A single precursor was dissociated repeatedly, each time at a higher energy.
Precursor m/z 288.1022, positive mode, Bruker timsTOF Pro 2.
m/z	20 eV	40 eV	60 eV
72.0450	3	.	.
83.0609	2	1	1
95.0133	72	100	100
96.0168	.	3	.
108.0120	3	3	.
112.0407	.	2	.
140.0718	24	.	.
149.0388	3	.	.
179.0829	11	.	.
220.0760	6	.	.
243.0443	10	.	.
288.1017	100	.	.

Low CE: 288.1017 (C11H18N3O4S+) most intense. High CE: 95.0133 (C5H3O2+) most intense.
Question: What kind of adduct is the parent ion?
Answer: [M+H]+
Question: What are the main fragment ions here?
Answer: 243.0443 C9H11N2O4S+; 179.0829 C9H11N2O2+; 140.0718 C7H10NO2+; 95.0133 C5H3O2+
Question: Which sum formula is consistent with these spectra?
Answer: C11H17N3O4S
Question: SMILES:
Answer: c1(C(=O)N2CCN(S(=O)(=O)N(C)C)CC2)ccco1
Question: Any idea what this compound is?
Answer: 4-(furan-2-carbonyl)-N,N-dimethylpiperazine-1-sulfonamide
